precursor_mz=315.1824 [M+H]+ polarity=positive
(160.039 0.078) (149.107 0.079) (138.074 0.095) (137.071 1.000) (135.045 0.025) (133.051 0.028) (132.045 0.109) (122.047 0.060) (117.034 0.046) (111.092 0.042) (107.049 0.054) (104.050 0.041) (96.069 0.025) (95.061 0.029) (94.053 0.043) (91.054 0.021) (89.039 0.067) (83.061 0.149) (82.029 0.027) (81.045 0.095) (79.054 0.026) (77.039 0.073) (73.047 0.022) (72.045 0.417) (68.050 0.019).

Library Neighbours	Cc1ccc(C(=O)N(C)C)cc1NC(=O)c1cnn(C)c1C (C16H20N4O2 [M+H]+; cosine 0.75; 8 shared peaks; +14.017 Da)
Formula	C17H22N4O2
Diagnostic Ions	77.039 = phenyl
Smiles	CCc1cc(C(=O)Nc2ccc(C(=O)N(C)C)c(C)c2)n(C)n1
Instrument	Bruker timsTOF Pro 2
Collision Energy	60 eV
Ccs	187.5
